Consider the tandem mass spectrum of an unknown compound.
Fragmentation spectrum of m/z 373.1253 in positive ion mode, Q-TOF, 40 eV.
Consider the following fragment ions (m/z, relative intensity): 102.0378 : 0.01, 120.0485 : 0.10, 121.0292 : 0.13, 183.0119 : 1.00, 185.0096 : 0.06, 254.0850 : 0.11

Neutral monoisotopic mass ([M+H]+): 373.1253 - 1.0073 = 372.1180 Da
Got 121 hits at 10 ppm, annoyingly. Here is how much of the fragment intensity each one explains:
C14H18F2N6O2S +0.1 ppm, 96%
C16H24N2O4S2 +0.7 ppm, 100%
C9H21F5N6S2 -2.4 ppm, 96%
C17H23ClFN2O2P +2.8 ppm, 99%
C11H25ClN6O2S2 +3.0 ppm, 96%
The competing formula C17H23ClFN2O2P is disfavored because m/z 102.0378, explained by C16H24N2O4S2 as C4H8NS+, is not a subformula ion of it.
Of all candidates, C16H24N2O4S2 explains the product ions best (+0.7 ppm, RDBE 6).
The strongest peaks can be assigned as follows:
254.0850 C12H16NO3S+, loss of C4H9NOS
183.0119 C8H7O3S+, loss of C8H18N2OS
120.0485 C4H10NOS+, loss of C12H15NO3S
Structural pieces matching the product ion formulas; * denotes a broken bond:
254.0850 *C(C)(C)CNC(=O)c1ccc(S(C)(=O)=O)cc1
183.0119 *C(=O)c1ccc(S(C)(=O)=O)cc1
120.0485 *N1CCS(=O)CC1
Final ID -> CC(C)(CNC(=O)c1ccc(S(C)(=O)=O)cc1)N1CCS(=O)CC1 | C16H24N2O4S2
